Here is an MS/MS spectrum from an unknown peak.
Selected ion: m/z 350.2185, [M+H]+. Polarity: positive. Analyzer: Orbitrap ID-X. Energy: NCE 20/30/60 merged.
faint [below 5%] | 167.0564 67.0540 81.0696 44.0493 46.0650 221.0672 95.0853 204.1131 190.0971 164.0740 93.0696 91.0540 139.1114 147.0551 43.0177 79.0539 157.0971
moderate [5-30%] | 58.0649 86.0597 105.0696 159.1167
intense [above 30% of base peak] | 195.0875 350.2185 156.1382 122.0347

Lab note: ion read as [M+H]+, so M = 350.2185 - 1.0073 = 349.2112 Da.
9 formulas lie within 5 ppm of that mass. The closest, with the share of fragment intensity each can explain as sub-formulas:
C17H27N5O3 -0.5 ppm, 99%
C17H35NO2S2 +0.9 ppm, 75%
C12H28ClN9O +2.0 ppm, 78%
C11H28N9O2P +2.5 ppm, 42%
C14H28FN5O4 -3.7 ppm, 37%
Scoring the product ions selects C17H27N5O3 (mass error -0.5 ppm, RDBE 7).
Explaining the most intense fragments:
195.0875 C8H11N4O2+, loss of C9H17NO
167.0564 C6H7N4O2+, loss of C11H21NO
156.1382 C9H18NO+, loss of C8H10N4O2
122.0347 C5H4N3O+, loss of C12H24N2O2
105.0696 C8H9+, loss of C9H19N5O3
86.0597 C4H8NO+, loss of C13H20N4O2
58.0649 C3H8N+, loss of C14H20N4O3
Suggested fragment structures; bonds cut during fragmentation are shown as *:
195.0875 *C(=O)Nc1ccn(CC(=O)N(C)C)n1
156.1382 *N1CCC2(CCOCC2)CC1
86.0597 *CC(=O)N(C)C
What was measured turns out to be CN(C)C(=O)Cn1ccc(NC(=O)N2CCC3(CCOCC3)CC2)n1, i.e. C17H27N5O3.
